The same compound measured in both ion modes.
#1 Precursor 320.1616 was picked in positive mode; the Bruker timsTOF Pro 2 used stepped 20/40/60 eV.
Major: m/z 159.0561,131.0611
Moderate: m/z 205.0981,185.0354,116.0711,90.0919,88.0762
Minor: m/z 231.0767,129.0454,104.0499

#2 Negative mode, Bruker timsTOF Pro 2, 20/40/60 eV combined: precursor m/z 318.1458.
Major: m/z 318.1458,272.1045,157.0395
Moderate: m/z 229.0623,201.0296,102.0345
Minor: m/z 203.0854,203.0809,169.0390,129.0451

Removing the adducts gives 319.1543 from 320.1616 as [M+H]+; 319.1531 from 318.1458 as [M-H]-.
1. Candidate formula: C16H21N3O4
2. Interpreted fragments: from the [M-H]- precursor, 272.1045 C14H14N3O3-; 229.0623 C12H9N2O3-; 203.0809 C11H11N2O2-; 201.0296 C10H5N2O3-; 157.0395 C9H5N2O-
3. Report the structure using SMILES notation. CCOC(=O)c1[nH]c2ccccc2c1NC(=O)N(CC)CCO
